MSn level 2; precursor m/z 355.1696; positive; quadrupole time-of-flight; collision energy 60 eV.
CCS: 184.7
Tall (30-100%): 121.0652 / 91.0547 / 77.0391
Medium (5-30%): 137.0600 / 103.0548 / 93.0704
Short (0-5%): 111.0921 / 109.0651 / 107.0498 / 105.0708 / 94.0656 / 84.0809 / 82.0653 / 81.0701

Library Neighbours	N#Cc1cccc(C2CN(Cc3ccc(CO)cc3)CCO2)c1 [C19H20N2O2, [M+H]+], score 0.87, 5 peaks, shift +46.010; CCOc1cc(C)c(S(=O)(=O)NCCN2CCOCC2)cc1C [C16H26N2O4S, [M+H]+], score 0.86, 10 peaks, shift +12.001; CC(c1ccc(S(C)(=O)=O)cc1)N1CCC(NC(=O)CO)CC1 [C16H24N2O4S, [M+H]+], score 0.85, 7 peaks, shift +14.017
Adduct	[M+H]+
Candidate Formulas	C25H22O2 (+1.0 ppm), C14H24F6O3 (-1.8 ppm), C17H26N2O4S (+2.8 ppm); 61 CHNOPSFCl formulas within 10 ppm
Formula	C17H26N2O4S
Diagnostic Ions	77.0391 = phenyl
Smiles	c1c(C)c(OCCC)cc(C)c1S(=O)(=O)N1CCC(C(N)=O)CC1
